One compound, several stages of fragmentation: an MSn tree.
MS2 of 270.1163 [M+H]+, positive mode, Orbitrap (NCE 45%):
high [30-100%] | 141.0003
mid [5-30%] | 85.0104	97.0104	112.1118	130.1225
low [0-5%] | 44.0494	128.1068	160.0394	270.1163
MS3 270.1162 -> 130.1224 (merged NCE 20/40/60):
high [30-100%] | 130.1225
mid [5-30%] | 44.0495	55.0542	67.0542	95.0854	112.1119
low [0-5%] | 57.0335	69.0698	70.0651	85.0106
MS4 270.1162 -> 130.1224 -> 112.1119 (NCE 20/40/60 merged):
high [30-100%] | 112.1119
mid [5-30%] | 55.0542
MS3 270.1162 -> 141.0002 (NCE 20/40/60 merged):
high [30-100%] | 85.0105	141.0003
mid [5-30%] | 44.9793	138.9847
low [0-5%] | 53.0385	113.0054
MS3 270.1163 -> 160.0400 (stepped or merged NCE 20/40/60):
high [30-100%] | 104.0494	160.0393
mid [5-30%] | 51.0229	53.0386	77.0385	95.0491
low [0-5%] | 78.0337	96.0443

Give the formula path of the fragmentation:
C13H20NO3S+ -(C6H4O2S)-> C7H16NO+ -(H2O)-> C7H14N+
C13H20NO3S+ -(C7H15NO)-> C6H5O2S+
- State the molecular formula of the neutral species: C13H19NO3S
- SMILES: O=C(O)c1sccc1CN1CCCCCC1CO
